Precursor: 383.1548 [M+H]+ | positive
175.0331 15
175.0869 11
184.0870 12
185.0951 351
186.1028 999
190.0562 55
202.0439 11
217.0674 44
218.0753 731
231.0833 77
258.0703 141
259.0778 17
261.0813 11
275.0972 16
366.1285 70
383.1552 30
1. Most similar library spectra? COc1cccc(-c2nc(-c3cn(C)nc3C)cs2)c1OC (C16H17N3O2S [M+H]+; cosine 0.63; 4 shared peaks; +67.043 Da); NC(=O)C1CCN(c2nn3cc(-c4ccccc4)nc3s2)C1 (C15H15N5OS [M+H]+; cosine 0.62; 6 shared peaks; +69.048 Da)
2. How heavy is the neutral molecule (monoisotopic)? 382.1463
3. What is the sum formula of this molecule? C20H22N4O2S
4. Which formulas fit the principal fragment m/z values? 366.1285 C20H20N3O2S+, 258.0703 C13H12N3OS+, 218.0753 C11H12N3S+, 186.1028 C11H12N3+
5. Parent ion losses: H3N (ammonia) to 366.1285
6. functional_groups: amide, thioether, benzene ring
7. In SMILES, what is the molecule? CCc1ccccc1-n1c(COc2ccccc2C)nnc1SCC(N)=O
8. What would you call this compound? A2ti-1
9. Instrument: Orbitrap ID-X
10. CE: NCE 30%
